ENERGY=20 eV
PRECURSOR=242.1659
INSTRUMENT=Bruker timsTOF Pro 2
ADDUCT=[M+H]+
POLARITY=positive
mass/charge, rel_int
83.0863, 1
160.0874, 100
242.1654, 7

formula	C15H19N3
precursor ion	C15H20N3+
fragments	160.0874 C9H10N3+
groups	benzene ring; pyrimidine
smiles	Cc1cccc2c(NC(C)(C)C3CC3)ncnc12
